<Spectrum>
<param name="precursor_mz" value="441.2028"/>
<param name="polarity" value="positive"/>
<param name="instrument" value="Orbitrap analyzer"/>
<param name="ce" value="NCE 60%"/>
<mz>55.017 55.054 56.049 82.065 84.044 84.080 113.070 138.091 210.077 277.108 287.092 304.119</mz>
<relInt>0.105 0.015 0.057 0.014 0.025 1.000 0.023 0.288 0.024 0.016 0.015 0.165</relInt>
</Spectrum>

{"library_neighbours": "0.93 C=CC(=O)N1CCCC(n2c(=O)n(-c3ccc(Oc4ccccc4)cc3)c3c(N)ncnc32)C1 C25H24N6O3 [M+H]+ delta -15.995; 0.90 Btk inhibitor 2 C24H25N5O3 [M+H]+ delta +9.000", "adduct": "[M+H]+", "neutral_mass": "440.1961", "formula": "C25H24N6O2", "rdbe": "17", "class": "Benzene and substituted derivatives / Diphenylethers", "name": "Ibrutinib", "smiles": "C=CC(=O)N1CCCC(n2nc(-c3ccc(Oc4ccccc4)cc3)c3c(N)ncnc32)C1"}
